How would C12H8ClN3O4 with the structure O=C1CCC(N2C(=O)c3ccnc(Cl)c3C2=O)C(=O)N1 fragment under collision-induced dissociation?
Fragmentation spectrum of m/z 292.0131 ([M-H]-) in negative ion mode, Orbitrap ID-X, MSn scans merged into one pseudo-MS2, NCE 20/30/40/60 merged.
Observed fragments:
41.9983 49 CNO-
50.0035 3 C3N-
65.0145 2 C3HN2-
76.0192 7 C5H2N-
92.0142 2 C5H2NO-
104.0142 4 C6H2NO-
113.0147 3 C7HN2-
136.9912 8 C6H2ClN2-
140.0254 5
159.0198 19 C8H3N2O2-
176.0019 11 C8H3ClN3-
180.9809 100 C7H2ClN2O2-
184.0150 2 C9H2N3O2-
194.9963 6 C8H4ClN2O2-
219.9917 14 C9H3ClN3O2-
220.9757 10 C9H2ClN2O3-
221.0120 4 C10H6ClN2O2-
292.0122 8 C12H7ClN3O4-
